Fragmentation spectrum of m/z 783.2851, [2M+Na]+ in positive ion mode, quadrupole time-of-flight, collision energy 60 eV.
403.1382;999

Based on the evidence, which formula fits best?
C20H20N4O4
